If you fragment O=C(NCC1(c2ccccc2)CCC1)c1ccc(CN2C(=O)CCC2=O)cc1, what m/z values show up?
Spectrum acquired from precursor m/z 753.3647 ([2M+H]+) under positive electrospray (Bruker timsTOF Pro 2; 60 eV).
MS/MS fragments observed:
Big peaks, over 30%: 91.0548 216.0664 233.0930 377.1870
Mid-size peaks, 5 to 30%: 134.0610 145.1021
Small peaks, up to 5%: 67.0548 105.0342 112.0399 190.0878
